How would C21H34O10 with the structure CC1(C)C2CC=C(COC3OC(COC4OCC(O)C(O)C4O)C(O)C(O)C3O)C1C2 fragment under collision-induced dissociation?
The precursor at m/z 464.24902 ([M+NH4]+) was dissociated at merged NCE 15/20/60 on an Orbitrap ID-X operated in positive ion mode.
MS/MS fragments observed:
93.06960 (100) C7H9+
135.11680 (99) C10H15+
73.02809 (77) C3H5O2+
145.04953 (55) C6H9O4+
85.02811 (53) C4H5O2+
295.10298 (49) C11H19O9+
259.08140 (42) C11H15O7+
133.04948 (40) C5H9O4+
